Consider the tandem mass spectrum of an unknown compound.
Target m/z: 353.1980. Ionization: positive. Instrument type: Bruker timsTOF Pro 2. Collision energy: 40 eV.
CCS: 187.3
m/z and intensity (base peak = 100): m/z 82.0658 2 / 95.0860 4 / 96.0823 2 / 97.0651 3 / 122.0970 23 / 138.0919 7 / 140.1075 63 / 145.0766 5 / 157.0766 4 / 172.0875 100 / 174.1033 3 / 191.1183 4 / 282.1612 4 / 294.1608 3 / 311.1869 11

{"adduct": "[M+H]+", "formula": "C20H24N4O2", "smiles": "CC(=O)N1CCC(CCC(=O)Nc2cnc(-c3ccccc3)nc2)CC1"}
